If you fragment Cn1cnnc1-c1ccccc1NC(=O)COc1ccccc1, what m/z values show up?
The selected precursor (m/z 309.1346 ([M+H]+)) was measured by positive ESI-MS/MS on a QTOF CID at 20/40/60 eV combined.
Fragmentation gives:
mz <- c(309.1351, 281.1400, 215.0931, 198.0904, 187.0986, 175.0985, 173.0835, 171.0771, 160.0845, 158.0718, 146.0723, 133.0696, 132.0691, 131.0618, 118.0634, 117.0575, 107.0495, 91.0543, 79.0544, 77.0387)
intensity <- c(488, 173, 36, 69, 999, 196, 68, 31, 50, 37, 38, 37, 59, 39, 97, 88, 116, 39, 87, 400)
ion <- c("C17H17N4O2+", "C16H17N4O+", "C11H11N4O+", "C13H12NO+", "C10H11N4+", "C9H11N4+", "C9H9N4+", NA, NA, "C9H8N3+", "C8H8N3+", NA, NA, NA, "C8H8N+", "C8H7N+", "C7H7O+", "C7H7+", "C6H7+", "C6H5+")
